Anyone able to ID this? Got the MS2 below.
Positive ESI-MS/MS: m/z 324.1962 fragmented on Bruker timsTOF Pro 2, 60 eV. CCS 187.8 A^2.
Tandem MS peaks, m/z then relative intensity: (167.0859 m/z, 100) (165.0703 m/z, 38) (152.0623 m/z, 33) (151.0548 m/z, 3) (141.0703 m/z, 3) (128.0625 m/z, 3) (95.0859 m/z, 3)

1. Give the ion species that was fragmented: [M+H]+
2. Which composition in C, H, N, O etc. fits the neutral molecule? C21H25NO2
3. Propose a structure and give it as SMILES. CC1CC(CO)CCN1C(=O)Cc1ccc(-c2ccccc2)cc1
